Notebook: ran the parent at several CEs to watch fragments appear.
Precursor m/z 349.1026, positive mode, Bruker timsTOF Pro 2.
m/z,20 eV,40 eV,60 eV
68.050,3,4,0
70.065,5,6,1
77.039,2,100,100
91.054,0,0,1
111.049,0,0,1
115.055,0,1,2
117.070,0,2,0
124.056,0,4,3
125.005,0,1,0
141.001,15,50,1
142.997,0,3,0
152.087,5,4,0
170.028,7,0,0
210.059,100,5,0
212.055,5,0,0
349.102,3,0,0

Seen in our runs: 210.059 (C10H12NO2S+) tops the low-energy scan, 77.039 (C6H5+) tops the high-energy scan.
Precursor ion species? [M+H]+. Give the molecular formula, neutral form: C17H17FN2O3S. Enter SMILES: O=S(=O)(c1ccccc1)N(CC=C)CC(=O)Nc1cccc(F)c1.
